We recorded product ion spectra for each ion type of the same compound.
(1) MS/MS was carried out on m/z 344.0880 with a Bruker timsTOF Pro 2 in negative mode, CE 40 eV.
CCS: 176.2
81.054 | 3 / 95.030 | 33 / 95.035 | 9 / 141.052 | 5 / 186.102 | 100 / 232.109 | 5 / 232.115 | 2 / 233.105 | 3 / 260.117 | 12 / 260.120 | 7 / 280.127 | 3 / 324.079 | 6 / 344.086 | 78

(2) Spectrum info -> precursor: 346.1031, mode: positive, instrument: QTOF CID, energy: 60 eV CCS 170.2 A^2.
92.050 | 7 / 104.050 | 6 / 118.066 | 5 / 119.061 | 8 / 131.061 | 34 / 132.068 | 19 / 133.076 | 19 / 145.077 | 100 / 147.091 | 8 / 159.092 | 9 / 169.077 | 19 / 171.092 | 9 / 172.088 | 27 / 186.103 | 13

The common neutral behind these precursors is 345.0953 from 344.0880 as [M-H]-, 345.0958 from 346.1031 as [M+H]+.
FORMULA: C17H16FN3O2S
FRAGMENTS: from the [M+H]+ precursor, 159.092 C10H11N2+; 92.050 C6H6N+
SMILES: Cc1cc(C)n(-c2ccccc2NS(=O)(=O)c2ccccc2F)n1
